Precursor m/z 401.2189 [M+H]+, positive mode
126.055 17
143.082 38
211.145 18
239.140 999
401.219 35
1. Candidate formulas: C21H28N4O4 (+1.4 ppm), C19H36ClF2O2P (+1.7 ppm), C11H29FN10O3S (-3.1 ppm), C21H29ClN6 (-6.5 ppm); 81 CHNOPSFCl formulas within 10 ppm
2. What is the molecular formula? C21H28N4O4
3. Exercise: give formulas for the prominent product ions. 143.082 C6H11N2O2+
4. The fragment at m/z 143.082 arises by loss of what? C15H18N2O2
5. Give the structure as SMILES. C1CNC(=O)C(CC(C)C)N1C(=O)CCc1nc(-c2ccc(OCC)cc2)no1
6. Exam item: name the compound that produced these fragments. 4-{3-[3-(4-ethoxyphenyl)-1,2,4-oxadiazol-5-yl]propanoyl}-3-(2-methylpropyl)piperazin-2-one
7. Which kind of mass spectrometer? Bruker timsTOF Pro 2
8. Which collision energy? 20 eV
9. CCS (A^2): 207.3
